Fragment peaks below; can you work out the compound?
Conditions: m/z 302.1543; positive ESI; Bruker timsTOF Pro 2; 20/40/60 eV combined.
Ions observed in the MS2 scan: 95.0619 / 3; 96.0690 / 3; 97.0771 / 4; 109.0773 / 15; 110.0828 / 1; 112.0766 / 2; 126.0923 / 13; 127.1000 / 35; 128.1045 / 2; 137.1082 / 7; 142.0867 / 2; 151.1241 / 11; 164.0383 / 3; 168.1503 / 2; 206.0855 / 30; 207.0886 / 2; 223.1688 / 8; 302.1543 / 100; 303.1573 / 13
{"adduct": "[M+H]+", "formula": "C13H23N3O3S", "name": "N-[3-(3,5-dimethyl-1H-pyrazol-1-yl)-2-methylpropyl]-2-methanesulfonylpropanamide", "smiles": "Cc1cc(C)n(CC(C)CNC(=O)C(C)S(C)(=O)=O)n1"}
